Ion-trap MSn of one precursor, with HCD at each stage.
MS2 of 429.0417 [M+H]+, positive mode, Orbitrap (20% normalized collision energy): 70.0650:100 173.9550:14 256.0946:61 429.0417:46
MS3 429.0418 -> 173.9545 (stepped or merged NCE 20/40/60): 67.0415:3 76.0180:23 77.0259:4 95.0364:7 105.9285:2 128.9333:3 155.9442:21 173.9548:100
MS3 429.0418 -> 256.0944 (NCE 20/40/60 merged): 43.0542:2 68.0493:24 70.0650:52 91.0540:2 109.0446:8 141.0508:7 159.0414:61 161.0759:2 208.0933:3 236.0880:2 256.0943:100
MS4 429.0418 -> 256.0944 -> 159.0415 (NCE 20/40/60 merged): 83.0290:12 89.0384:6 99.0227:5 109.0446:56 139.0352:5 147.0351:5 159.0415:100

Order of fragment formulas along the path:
C18H17BrF3N2O2+ -(C13H12F3NO)-> C5H5BrNO+
C18H17BrF3N2O2+ -(C5H4BrNO)-> C13H13F3NO+ -(C5H7NO)-> C8H6F3+
Q: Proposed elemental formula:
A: C18H16BrF3N2O2
Q: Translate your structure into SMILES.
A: O=C(Cc1cccc(C(F)(F)F)c1)N1CCC(Oc2ccc(Br)cn2)C1
Q: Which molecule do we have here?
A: 1-{3-[(5-bromopyridin-2-yl)oxy]pyrrolidin-1-yl}-2-[3-(trifluoromethyl)phenyl]ethan-1-one
